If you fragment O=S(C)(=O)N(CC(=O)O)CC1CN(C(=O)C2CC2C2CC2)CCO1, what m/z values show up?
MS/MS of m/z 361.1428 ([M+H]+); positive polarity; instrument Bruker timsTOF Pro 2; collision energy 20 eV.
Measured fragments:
# Large (above 30% of base peak)
253.0859 [C8H17N2O5S+]; 361.1435 [C15H25N2O6S+]
# Medium (5-30%)
81.0702 [C6H9+]; 109.0652 [C7H9O+]; 207.0804; 255.0832
# Small (below 5%)
79.0545 [C6H7+]; 122.0275 [C3H8NO2S+]
Collision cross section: 177.1
